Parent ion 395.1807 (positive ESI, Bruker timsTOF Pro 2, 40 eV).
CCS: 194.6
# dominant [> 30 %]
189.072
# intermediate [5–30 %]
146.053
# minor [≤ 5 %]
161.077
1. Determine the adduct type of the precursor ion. [M+H]+
2. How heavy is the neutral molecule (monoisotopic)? 394.1726
3. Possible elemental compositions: C10H23ClF4N10 (+0.6 ppm), C20H27FN2O3S (+2.0 ppm), C12H23FN8O6 (+2.4 ppm); 107 CHNOPSFCl formulas within 10 ppm
4. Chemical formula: C20H27FN2O3S
5. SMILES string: Cc1c(F)cccc1-c1ccc(CN2CCCC(CN(C)S(C)(=O)=O)C2)o1
6. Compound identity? N-[(1-{[5-(3-fluoro-2-methylphenyl)furan-2-yl]methyl}piperidin-3-yl)methyl]-N-methylmethanesulfonamide
